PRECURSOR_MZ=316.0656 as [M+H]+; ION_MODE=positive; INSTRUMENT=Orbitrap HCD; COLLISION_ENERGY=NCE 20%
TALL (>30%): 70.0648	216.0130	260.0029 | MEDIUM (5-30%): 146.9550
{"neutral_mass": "315.0582", "formula": "C12H18BrN3O2", "smiles": "CC(C)(C)OC(=O)N1CCCC1c1ncc(Br)[nH]1"}
